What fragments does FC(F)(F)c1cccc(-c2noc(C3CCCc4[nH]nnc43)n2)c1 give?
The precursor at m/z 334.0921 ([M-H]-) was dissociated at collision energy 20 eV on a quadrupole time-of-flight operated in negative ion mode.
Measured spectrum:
# intense [over 30%]
163.0628
# moderate [5 to 30%]
120.0569 [C6H6N3-] 263.0804 291.0857 334.0930 [C15H11F3N5O-]
# faint [up to 5%]
135.0675 145.0519
Ion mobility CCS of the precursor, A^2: 174.9
